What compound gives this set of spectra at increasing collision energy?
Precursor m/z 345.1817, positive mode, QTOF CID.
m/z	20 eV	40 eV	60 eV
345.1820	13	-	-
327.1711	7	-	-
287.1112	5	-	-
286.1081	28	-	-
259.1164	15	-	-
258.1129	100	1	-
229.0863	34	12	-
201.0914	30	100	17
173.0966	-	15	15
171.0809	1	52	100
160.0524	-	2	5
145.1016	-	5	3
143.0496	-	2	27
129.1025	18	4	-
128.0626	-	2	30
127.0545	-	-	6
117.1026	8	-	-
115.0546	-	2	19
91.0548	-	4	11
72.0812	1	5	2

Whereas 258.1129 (C15H16NO3+) is the most intense fragment under gentle conditions, 171.0809 (C12H11O+) prevails under harsh ones.
1. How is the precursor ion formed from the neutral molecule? [M+H]+
2. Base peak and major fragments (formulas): 286.1081 C16H16NO4+, 258.1129 C15H16NO3+, 229.0863 C14H13O3+, 201.0914 C13H13O2+, 173.0966 C12H13O+, 171.0809 C12H11O+, 143.0496 C10H7O+, 129.1025 C6H13N2O+
3. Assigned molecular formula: C19H24N2O4
4. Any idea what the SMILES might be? CCCNC(=O)CNC(=O)COc1ccc2oc3c(c2c1)CCCC3
